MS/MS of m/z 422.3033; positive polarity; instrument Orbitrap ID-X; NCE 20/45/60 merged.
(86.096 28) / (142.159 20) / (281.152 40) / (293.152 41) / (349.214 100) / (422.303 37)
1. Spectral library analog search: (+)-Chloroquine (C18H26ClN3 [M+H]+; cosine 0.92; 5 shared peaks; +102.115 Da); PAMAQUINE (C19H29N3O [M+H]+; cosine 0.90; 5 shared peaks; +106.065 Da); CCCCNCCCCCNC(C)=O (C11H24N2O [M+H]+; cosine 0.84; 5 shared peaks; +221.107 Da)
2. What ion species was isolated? [M+H]+
3. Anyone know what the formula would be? C24H35N7
4. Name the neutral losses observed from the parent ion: C4H11N (diethylamine) to 349.214
5. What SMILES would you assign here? CCN(CC)CCCC(C)Nc1nc(C)cc(Nc2ccc3nc(C)cc(N)c3c2)n1
